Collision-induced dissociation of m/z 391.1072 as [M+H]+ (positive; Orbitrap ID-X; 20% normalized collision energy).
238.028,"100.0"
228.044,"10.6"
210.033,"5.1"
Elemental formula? C17H18N4O5S. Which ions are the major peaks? 238.028 C9H8N3O3S+, 210.033 C8H8N3O2S+. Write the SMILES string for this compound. COc1ccc(NC(=O)Cn2ncc3c(c2=O)N(C)C(=O)CS3)c(OC)c1.
